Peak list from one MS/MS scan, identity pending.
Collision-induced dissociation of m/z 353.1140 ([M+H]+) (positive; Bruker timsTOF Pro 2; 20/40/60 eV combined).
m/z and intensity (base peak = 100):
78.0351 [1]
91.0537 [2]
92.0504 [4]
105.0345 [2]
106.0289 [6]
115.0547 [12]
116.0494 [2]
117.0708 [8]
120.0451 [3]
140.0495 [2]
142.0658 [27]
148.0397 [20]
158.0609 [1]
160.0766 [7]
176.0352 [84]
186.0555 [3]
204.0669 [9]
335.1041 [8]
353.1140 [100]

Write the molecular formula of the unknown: C19H16N2O5
Identify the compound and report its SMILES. O=C1COc2ccc(C(=O)N3CCc4ccc(C(=O)O)cc4C3)cc2N1
